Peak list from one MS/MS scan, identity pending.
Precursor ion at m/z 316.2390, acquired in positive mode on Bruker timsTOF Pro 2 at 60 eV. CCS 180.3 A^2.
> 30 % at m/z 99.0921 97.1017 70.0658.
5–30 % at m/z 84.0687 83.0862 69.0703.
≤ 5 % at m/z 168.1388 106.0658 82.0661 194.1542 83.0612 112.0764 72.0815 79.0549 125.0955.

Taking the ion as [M+H]+, the neutral mass is 316.2390 - 1.0073 = 315.2317 Da.
8 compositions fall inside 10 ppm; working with C19H29N3O (+2.1 ppm; RDBE 7).
Product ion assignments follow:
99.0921 C5H11N2+, loss of C14H19NO
97.1017 C7H13+, loss of C12H17N3O
84.0687 C4H8N2+, loss of C15H22NO
83.0862 C6H11+, loss of C13H19N3O
70.0658 C4H8N+, loss of C15H22N2O
Formula C19H29N3O - structure c1cc(CCN2CCN(C(=O)CC3CCCCC3)CC2)ccn1.
